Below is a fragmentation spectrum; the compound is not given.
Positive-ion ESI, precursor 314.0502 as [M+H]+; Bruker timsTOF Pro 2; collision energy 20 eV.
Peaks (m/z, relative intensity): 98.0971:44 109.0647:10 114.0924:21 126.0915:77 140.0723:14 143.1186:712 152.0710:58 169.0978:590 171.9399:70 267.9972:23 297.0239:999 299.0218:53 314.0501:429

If [M+H]+ is correct, the neutral compound is 314.0502 - 1.0073 = 313.0429 Da.
Allowing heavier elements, C12H16BrN3O2 fits at +1.1 ppm (RDBE 6).
Assigned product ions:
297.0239 C12H14BrN2O2+, loss of ammonia (H3N)
171.9399 C5H3BrNO+, loss of C7H14N2O
169.0978 C8H13N2O2+, loss of C4H4BrN
143.1186 C7H15N2O+, loss of C5H2BrNO
126.0915 C7H12NO+, loss of C5H5BrN2O
Everything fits CC1CCC(C(N)=O)CN1C(=O)c1cc(Br)c[nH]1, a C12H16BrN3O2 molecule.
